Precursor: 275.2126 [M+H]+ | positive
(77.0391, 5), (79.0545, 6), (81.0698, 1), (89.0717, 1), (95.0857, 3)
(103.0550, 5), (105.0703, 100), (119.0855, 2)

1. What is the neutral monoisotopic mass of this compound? 274.2045
2. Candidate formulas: C14H27FN2O2 (-1.2 ppm), C17H26N2O (+3.0 ppm), C15H31O2P (-3.1 ppm), C16H31ClO (-3.7 ppm), C14H30N2OS (-9.3 ppm); 6 CHNOPSFCl formulas within 10 ppm
3. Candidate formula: C17H26N2O
4. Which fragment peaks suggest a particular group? 77.0391 = phenyl
5. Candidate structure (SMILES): Cc1cccc(C2(CNC(C)C(N)=O)CCCCC2)c1
6. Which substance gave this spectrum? 2-({[1-(3-methylphenyl)cyclohexyl]methyl}amino)propanamide
7. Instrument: Bruker timsTOF Pro 2
8. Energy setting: 40 eV
9. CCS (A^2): 169.7
